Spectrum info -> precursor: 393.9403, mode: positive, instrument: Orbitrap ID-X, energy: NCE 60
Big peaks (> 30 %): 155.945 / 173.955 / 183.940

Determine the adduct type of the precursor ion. [M+H]+. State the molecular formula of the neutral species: C15H9BrClN3OS. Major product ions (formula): 183.940 C6H3BrNO+, 155.945 C5H3BrN+. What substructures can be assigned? amide; benzene ring; pyridine; thiazole; aryl chloride; aryl bromide. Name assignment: 5-bromo-N-[4-(4-chlorophenyl)-1,3-thiazol-2-yl]nicotinamide. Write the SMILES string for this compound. O=C(Nc1nc(-c2ccc(Cl)cc2)cs1)c1cncc(Br)c1.
